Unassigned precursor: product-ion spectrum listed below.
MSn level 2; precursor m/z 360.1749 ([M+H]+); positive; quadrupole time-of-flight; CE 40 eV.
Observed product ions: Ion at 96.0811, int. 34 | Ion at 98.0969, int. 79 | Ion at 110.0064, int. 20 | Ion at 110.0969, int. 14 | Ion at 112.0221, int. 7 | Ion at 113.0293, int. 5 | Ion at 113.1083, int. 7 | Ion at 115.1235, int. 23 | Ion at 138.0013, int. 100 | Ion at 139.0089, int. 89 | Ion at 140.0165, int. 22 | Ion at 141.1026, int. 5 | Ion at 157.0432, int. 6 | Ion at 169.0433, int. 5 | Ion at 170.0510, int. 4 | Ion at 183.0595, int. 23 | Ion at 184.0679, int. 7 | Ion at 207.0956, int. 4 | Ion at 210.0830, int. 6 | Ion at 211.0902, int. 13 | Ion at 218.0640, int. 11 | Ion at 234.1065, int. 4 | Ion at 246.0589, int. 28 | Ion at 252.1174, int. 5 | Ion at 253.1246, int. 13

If [M+H]+ is correct, the neutral compound is 360.1749 - 1.0073 = 359.1676 Da.
Only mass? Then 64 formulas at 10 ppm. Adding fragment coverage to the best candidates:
C12H25N9S2 +0.5 ppm, 98%
C19H25N3O2S +2.4 ppm, 100%
C14H26ClN7S +4.8 ppm, 100%
C16H23F2N3O4 +5.5 ppm, 100%
C12H28ClFN5O2P +6.4 ppm, 94%
No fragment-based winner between C19H25N3O2S and C14H26ClN7S; C19H25N3O2S is assigned (+2.4 ppm, RDBE 9).
What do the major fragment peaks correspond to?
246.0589 C13H12NO2S+, loss of C6H14N2
139.0089 C6H5NOS+, loss of C13H21N2O
138.0013 C6H4NOS+, loss of C13H22N2O
98.0969 C6H12N+, loss of C13H14N2O2S
96.0811 C6H10N+, loss of C13H16N2O2S
For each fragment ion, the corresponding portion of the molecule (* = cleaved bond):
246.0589 *C(=O)Cc1csc(COc2ccc(C)cc2)n1
139.0089 *Cc1nc(CC(*)=O)cs1
138.0013 *Cc1nc(CC(*)=O)cs1
98.0969 *CCC1CCNC1
Best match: Cc1ccc(OCc2nc(CC(=O)NCCC3CCNC3)cs2)cc1 [C19H25N3O2S]
